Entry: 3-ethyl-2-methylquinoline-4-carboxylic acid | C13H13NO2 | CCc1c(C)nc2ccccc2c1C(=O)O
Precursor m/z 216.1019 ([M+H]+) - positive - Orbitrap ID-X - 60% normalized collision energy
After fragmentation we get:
130.0651 8 C9H8N+; 142.0652 9 C10H8N+; 144.0809 11 C10H10N+; 156.0808 29 C11H10N+; 157.0886 100 C11H11N+; 170.0966 9 C12H12N+; 172.0758 35 C11H10NO+; 173.0837 11 C11H11NO+
